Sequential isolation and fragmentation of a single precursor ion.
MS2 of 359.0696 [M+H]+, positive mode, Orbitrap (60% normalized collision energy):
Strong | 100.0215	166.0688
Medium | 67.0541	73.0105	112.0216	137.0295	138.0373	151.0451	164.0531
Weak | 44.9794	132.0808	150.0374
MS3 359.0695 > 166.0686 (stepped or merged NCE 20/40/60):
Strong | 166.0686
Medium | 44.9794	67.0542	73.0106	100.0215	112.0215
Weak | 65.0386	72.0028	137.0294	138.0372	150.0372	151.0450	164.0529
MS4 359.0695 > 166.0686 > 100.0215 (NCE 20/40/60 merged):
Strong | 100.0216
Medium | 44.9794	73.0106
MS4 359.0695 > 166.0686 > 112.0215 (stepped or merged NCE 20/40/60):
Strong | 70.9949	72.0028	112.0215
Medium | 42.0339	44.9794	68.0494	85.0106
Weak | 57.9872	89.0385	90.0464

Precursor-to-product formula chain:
C15H17F2N2O2S2+ -(C6H5F2NO2S)-> C9H12NS+ -(C5H6)-> C4H6NS+
C15H17F2N2O2S2+ -(C6H5F2NO2S)-> C9H12NS+ -(C4H6)-> C5H6NS+
Which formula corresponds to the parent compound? C15H16F2N2O2S2
Give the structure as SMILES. Cc1csc(C2(NS(=O)(=O)c3c(F)cccc3F)CCCC2)n1
